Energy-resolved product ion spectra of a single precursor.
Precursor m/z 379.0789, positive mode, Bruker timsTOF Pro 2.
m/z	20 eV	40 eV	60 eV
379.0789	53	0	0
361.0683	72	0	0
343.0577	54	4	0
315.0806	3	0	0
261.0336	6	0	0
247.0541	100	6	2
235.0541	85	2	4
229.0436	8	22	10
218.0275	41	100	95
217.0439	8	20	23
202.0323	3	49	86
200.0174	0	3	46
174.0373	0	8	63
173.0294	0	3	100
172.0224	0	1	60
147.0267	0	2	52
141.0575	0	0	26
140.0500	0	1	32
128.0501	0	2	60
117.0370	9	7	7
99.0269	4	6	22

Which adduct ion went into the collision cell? [M+H]+
Q: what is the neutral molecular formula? C17H18N2O4S2
Report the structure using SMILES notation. O=C(O)c1csc(-c2cccc(CNC(=O)C3(O)CCSCC3)c2)n1
